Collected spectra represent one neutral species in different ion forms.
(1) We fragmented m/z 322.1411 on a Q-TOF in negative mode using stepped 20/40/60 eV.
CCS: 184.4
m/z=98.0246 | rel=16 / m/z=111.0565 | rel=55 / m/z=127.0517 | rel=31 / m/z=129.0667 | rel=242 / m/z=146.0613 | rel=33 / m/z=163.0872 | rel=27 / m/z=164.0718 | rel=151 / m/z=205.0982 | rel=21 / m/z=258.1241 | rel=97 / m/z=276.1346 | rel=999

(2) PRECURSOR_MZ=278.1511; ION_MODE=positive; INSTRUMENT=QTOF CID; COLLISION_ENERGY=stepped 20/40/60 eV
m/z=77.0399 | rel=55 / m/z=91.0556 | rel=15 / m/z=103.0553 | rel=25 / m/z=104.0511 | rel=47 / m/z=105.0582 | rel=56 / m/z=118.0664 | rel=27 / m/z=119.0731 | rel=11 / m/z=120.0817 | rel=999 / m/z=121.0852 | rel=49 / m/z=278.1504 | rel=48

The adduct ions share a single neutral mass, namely 277.1429 from 322.1411 as [M+HCOO]-, 277.1438 from 278.1511 as [M+H]+.
{"formula": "C14H19N3O3", "fragments": "from the [M+HCOO]- precursor, 276.1346 C14H18N3O3-; 258.1241 C14H16N3O2-; 146.0613 C9H8NO-; 129.0667 C5H9N2O2-; 111.0565 C5H7N2O-", "smiles": "CN(CC(=O)N1CC(O)CC1C(N)=O)c1ccccc1", "name": "(2S,4R)-4-hydroxy-1-{2-[methyl(phenyl)amino]acetyl}pyrrolidine-2-carboxamide"}
